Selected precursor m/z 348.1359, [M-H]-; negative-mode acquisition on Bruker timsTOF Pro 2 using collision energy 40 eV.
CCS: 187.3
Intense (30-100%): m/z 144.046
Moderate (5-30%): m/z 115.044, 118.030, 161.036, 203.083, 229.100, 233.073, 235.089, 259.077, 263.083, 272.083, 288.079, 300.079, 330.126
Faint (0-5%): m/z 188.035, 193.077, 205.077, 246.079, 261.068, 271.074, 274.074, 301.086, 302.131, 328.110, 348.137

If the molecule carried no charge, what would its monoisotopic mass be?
349.1426
Any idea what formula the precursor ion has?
C20H18N3O3-
Product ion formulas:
203.083 C11H11N2O2-, 161.036 C8H5N2O2-, 144.046 C9H6NO-
m/z 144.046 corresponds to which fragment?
C9H6NO-
Name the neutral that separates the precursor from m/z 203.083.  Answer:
C9H7NO
Give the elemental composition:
C20H19N3O3
How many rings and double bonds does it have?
13
Which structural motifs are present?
amide, benzene ring
Structure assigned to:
4-(1,3-oxazol-5-yl)-N-[2-(propylcarbamoyl)phenyl]benzamide
What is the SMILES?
CCCNC(=O)c1ccccc1NC(=O)c1ccc(-c2cnco2)cc1
